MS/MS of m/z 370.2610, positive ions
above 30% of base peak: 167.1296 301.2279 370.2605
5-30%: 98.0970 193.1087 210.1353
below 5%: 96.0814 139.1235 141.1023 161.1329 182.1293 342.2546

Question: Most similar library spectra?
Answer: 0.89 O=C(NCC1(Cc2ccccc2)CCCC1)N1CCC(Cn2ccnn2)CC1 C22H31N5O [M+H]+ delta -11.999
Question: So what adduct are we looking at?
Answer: [M+H]+
Question: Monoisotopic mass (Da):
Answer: 369.2529
Question: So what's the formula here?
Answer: C21H31N5O
Question: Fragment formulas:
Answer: 301.2279 C19H29N2O+; 210.1353 C9H16N5O+; 193.1087 C9H13N4O+; 167.1296 C8H15N4+; 98.0970 C6H12N+
Question: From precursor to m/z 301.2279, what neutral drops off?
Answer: C2H3N3
Question: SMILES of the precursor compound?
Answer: CCc1ccc(C(C)(C)CNC(=O)N2CCCC(Cn3ccnn3)C2)cc1
Question: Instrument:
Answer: Bruker timsTOF Pro 2
Question: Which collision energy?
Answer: 20 eV
Question: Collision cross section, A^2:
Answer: 187.3
